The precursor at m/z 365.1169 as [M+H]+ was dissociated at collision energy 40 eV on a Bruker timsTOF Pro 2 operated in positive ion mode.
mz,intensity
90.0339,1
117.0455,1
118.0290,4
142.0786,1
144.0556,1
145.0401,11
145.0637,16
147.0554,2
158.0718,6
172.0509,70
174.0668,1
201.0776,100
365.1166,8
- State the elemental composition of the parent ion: C20H18ClN4O+
- Peak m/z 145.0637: C10H9O+
- From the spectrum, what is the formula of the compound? C20H17ClN4O
- Translate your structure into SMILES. O=C(c1ccc(-n2cncn2)cc1)N1CC=C(c2cccc(Cl)c2)CC1
- Best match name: 4-(3-chlorophenyl)-1-[4-(1H-1,2,4-triazol-1-yl)benzoyl]-1,2,3,6-tetrahydropyridine
